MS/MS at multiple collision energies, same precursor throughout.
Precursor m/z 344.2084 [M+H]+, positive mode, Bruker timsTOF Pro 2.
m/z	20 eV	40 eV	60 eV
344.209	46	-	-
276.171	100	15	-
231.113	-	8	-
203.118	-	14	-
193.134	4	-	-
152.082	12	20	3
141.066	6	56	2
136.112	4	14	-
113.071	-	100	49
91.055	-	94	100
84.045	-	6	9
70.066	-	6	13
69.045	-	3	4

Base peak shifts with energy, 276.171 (C15H22N3O2+) first, then 91.055 (C7H7+) at the top of the ramp.
Question: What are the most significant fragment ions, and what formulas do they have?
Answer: 276.171 C15H22N3O2+; 203.118 C12H15N2O+; 152.082 C7H10N3O+; 141.066 C6H9N2O2+; 136.112 C9H14N+; 113.071 C5H9N2O+; 91.055 C7H7+; 70.066 C4H8N+
Question: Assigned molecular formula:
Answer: C18H25N5O2
Question: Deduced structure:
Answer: CCN(Cc1ccccc1)C(=O)CNC(=O)NC(C)Cn1ccnc1
